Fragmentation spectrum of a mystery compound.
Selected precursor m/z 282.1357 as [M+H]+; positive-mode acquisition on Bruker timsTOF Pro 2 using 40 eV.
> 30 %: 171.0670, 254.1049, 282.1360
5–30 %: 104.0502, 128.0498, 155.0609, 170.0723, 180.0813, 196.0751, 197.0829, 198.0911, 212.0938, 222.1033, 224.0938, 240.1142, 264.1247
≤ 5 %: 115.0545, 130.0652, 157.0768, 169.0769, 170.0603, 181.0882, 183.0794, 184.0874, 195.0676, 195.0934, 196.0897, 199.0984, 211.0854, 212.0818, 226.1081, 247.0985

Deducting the [M+H]+ adduct from the precursor gives 282.1357 - 1.0073 = 281.1284 Da.
Mass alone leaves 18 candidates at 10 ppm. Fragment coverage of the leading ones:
C12H24FNOS2 +0.3 ppm, 67%
C12H16FN5O2 -1.3 ppm, 34%
C15H15N5O +2.7 ppm, 98%
C7H16F5N5O +3.3 ppm, 54%
C11H20FNO6 +3.4 ppm, 68%
Note: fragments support C15H15N5O best. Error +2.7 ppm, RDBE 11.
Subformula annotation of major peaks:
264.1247 C15H14N5+, loss of water (H2O)
254.1049 C13H12N5O+, loss of ethylene (C2H4)
224.0938 C12H10N5+, loss of C3H6O
212.0938 C11H10N5+, loss of C4H6O
197.0829 C11H9N4+, loss of C4H7NO
195.0676 C11H7N4+, loss of C4H9NO
171.0670 C9H7N4+, loss of C6H9NO
Note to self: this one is C1CC(O)CN1c1cc(-c2ccccc2)nc2ncnn12, C15H15N5O.
Spatial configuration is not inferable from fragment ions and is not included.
